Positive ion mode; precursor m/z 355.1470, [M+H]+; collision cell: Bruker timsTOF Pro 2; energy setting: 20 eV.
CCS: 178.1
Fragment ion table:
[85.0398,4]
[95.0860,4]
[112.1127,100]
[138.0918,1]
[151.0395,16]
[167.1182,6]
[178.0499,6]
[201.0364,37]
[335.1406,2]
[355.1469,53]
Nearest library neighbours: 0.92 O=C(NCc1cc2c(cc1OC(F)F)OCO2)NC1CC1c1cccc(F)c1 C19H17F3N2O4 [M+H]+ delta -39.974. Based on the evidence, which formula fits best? C17H20F2N2O4. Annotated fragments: 201.0364 C9H7F2O3+, 178.0499 C9H8NO3+, 167.1182 C9H15N2O+, 151.0395 C8H7O3+, 112.1127 C7H14N+, 95.0860 C7H11+, 85.0398 C3H5N2O+. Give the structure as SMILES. O=C(NCc1cc2c(cc1OC(F)F)OCO2)NCC1(C2CC2)CC1.
